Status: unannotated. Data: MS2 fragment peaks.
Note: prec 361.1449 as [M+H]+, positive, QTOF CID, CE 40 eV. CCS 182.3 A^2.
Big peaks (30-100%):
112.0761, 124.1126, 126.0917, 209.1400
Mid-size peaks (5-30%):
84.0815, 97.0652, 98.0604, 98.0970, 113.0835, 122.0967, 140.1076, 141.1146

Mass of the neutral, [M+H]+ basis: 361.1449 - 1.0073 = 360.1376 Da
Elemental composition C16H20N6O2S (+2.2 ppm, RDBE 10), picked from 90 formulas within 10 ppm.
Interpretation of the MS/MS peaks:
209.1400 C10H17N4O+, loss of C6H4N2OS
126.0917 C7H12NO+, loss of C9H9N5OS
124.1126 C8H14N+, loss of C8H7N5O2S
122.0967 C8H12N+, loss of C8H9N5O2S
112.0761 C6H10NO+, loss of C10H11N5OS
Fragment-to-structure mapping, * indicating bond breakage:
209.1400 *C(C)N1CCCC(O)(Cn2ccnn2)C1
126.0917 *C(C)N1CCCC(*)(O)C1
112.0761 *CC1(O)CCCN(*)C1
The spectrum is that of 1-{1-[3-(thiophen-2-yl)-1,2,4-oxadiazol-5-yl]ethyl}-3-[(1H-1,2,3-triazol-1-yl)methyl]piperidin-3-ol, C16H20N6O2S, SMILES n1ccn(CC2(O)CCCN(C(C)c3nc(-c4cccs4)no3)C2)n1.
